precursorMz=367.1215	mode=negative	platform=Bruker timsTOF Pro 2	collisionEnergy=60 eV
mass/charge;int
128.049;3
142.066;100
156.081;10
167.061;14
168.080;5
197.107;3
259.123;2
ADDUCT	[M-H]-
NEUTRAL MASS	368.1292
PRECURSOR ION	C21H20ClN2O2-
FORMULA	C21H21ClN2O2
GROUPS	carboxylic acid, tertiary amine, benzene ring, indole, piperidine, aryl chloride
SMILES	O=C(O)c1cccc(Cl)c1CN1CCC(c2c[nH]c3ccccc23)CC1
